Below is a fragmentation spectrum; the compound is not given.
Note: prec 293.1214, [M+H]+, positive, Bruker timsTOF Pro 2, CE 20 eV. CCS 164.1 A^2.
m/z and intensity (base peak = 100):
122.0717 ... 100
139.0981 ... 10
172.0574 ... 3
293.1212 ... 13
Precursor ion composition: C14H15F2N4O+
Propose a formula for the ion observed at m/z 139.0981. C6H11N4+
Single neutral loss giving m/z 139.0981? C8H4F2O
Molecular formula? C14H14F2N4O
Compute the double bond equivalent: 9
Suggested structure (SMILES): O=C(Cc1cccc(F)c1F)NC1(c2nnc[nH]2)CCC1
